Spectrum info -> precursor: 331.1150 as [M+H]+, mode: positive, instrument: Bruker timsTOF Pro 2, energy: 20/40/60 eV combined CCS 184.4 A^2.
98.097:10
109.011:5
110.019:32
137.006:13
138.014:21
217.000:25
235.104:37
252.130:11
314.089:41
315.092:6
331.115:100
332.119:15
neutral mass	330.1072
formula	C14H22N2O3S2
fragments	314.089 C14H20NO3S2+; 235.104 C13H17NOS+; 110.019 C6H6S+
smiles	S(C)(=O)(=O)Cc1cc(C(=O)N2CCCCC2CN)sc1C
